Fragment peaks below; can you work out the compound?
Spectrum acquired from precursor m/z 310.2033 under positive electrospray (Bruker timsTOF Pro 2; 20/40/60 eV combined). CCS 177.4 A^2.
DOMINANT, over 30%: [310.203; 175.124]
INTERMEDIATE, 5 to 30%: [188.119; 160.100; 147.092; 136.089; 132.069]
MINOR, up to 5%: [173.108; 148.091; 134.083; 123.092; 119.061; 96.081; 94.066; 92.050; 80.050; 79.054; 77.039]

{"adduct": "[M+H]+", "precursor_ion": "C18H24N5+", "fragments": "188.119 C11H14N3+, 175.124 C11H15N2+, 160.100 C10H12N2+, 147.092 C9H11N2+, 136.089 C7H10N3+", "formula": "C18H23N5", "rdbe": "10", "groups": "aniline nitrogen, pyrrolidine, imidazole, pyrimidine", "name": "2-[1-(2-cyclopropylpyrimidin-4-yl)pyrrolidin-2-yl]-4,5,6,7-tetrahydro-1H-1,3-benzodiazole", "smiles": "n1c(C2CCCN2c2ccnc(C3CC3)n2)[nH]c2c1CCCC2"}
